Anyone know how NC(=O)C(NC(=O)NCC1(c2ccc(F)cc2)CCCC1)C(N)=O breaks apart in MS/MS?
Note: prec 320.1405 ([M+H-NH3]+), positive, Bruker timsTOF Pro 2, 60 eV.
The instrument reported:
'109.0453' '100'; '83.0293' '12'; '73.0395' '8'
CCS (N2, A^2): 170.2
